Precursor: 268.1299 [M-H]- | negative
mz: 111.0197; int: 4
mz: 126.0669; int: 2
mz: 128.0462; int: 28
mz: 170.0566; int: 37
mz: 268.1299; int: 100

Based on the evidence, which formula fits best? C12H19N3O4
Annotated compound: 2-(1-hydroxycyclohexyl)-N-[2-(5-oxo-2,5-dihydro-1,2,4-oxadiazol-3-yl)ethyl]acetamide
SMILES: O=C(CC1(O)CCCCC1)NCCc1nc(=O)o[nH]1
MS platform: Orbitrap ID-X
Energy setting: NCE 20
